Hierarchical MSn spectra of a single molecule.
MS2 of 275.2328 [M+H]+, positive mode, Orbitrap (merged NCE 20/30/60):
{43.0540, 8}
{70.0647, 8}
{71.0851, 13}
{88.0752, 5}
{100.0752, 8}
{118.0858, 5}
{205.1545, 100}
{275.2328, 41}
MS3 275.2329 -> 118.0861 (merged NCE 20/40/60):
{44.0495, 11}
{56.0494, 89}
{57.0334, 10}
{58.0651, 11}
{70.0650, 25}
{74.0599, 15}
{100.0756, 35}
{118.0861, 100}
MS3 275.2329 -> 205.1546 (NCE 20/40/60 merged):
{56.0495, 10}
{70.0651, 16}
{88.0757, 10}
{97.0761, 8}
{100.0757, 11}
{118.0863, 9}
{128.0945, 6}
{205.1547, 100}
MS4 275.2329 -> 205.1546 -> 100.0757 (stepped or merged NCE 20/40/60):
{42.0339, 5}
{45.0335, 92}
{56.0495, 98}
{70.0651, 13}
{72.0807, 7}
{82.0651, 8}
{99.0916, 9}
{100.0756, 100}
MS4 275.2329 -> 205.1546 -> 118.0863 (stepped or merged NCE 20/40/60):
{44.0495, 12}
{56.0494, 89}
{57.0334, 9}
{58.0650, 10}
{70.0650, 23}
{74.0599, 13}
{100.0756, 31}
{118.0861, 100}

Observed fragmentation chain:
C14H31N2O3+ -(C9H19NO)-> C5H12NO2+
C14H31N2O3+ -(C5H10)-> C9H21N2O3+ -(C4H11NO2)-> C5H10NO+
C14H31N2O3+ -(C5H10)-> C9H21N2O3+ -(C4H9NO)-> C5H12NO2+
formula: C14H30N2O3
smiles: CCC(C)(C)OCC(O)CN1CCN(CCO)CC1
